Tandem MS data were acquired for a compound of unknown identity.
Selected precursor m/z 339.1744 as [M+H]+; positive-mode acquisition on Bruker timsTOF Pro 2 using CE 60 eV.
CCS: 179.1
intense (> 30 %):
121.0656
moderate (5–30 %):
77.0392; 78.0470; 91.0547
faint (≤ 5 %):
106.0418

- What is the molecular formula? C17H26N2O3S
- 2D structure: COc1ccc(CN2CCCN(S(=O)(=O)CC3CC3)CC2)cc1
